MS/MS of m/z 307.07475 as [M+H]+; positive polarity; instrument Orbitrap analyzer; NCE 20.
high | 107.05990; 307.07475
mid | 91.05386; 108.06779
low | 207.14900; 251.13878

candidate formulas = C14H14N2O4S (+0.1 ppm), C14H20ClFS2 (-1.4 ppm), C15H7FN6O (+3.1 ppm), C15H10N6S (-4.2 ppm); 37 CHNOPSFCl formulas within 5 ppm
formula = C14H14N2O4S
groups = aniline nitrogen, sulfonamide, benzene ring
name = N-(4-aminophenyl)-2,3-dihydro-1,4-benzodioxine-6-sulfonamide
smiles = Nc1ccc(NS(=O)(=O)c2ccc3c(c2)OCCO3)cc1
